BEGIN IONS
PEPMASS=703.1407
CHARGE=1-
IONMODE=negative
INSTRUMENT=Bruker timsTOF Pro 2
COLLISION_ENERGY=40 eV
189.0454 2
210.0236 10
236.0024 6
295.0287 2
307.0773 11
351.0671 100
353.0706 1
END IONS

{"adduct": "[2M-H]-", "formula": "C15H14ClFN4O3", "smiles": "Cc1c(C(=O)N(CC(=O)O)C2CC2)nnn1-c1ccc(F)c(Cl)c1", "name": "2-{1-[1-(3-chloro-4-fluorophenyl)-5-methyl-1H-1,2,3-triazol-4-yl]-N-cyclopropylformamido}acetic acid"}
